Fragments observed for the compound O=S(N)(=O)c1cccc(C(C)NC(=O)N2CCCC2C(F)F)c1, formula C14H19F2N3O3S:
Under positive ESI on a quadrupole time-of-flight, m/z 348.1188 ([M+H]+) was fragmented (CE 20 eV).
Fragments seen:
# m/z (Th),Relative intensity,Ion
102.0721,7,C5H9FN+
120.0628,4,C5H8F2N+
122.0781,100,C5H10F2N+
145.0778,5,C6H10FN2O+
148.0575,12,C6H8F2NO+
148.0762,4,C9H10NO+
165.0841,51,C6H11F2N2O+
184.0435,23,
191.1001,2,C8H13F2N2O+
267.1310,17,C14H17F2N2O+
331.0930,4,C14H17F2N2O3S+
348.1196,95,C14H20F2N3O3S+
Collision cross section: 176.4
